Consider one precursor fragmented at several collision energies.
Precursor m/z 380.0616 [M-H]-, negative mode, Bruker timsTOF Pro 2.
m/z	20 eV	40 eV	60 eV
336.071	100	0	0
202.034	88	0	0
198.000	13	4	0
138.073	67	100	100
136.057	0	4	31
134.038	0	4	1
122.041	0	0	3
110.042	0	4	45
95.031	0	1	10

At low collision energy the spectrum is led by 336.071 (C16H15FNO4S-); at high energy, 138.073 (C8H9FN-) takes over.
- Propose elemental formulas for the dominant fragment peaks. 336.071 C16H15FNO4S-, 202.034 C8H9FNO2S-, 138.073 C8H9FN-, 136.057 C8H7FN-, 110.042 C6H5FN-, 95.031 C6H4F-
- MolecularFormula: C17H16FNO6S
- SMILES: CCN(c1cccc(F)c1)S(=O)(=O)c1cc2c(c(C(=O)O)c1)OCCO2
